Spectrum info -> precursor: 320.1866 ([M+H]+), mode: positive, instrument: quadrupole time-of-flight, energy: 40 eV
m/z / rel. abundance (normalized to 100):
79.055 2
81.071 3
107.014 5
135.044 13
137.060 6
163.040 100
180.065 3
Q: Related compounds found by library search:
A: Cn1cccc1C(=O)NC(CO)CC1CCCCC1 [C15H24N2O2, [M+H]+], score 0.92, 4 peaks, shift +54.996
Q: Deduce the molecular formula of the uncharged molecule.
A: C18H25NO4
Q: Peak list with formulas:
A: 163.040 C9H7O3+, 137.060 C8H9O2+, 135.044 C8H7O2+
Q: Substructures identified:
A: amide; alcohol; benzene ring
Q: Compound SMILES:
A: O=C(NC(CCO)C1CCCCC1)c1ccc2c(c1)OCCO2
